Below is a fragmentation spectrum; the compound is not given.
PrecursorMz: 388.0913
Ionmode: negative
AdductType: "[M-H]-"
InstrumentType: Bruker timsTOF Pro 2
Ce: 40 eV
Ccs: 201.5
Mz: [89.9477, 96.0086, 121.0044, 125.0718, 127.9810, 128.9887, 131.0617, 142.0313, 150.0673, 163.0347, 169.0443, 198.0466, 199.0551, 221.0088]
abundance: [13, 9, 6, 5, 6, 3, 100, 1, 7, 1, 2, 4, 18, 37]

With [M-H]- as the ion type, we get M = 388.0913 + 1.0073 = 389.0986.
Searched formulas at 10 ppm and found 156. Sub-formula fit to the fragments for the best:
C14H20N3O8P -0.6 ppm, 94%
C17H19N5O2S2 +1.4 ppm, 100%
C14H20FN5O3S2 -1.5 ppm, 100%
Equal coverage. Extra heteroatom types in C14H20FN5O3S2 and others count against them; C17H19N5O2S2 stands (+1.4 ppm, RDBE 11).
Peak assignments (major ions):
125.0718 C6H9N2O-, loss of C11H9N3OS2
121.0044 C5HN2O2-, loss of C12H17N3S2
96.0086 C4H2NO2-, loss of C13H16N4S2
Conclusion: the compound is Cc1ccccc1Nc1nnc(SCC(=O)Nc2cc(C(C)C)no2)s1, formula C17H19N5O2S2.
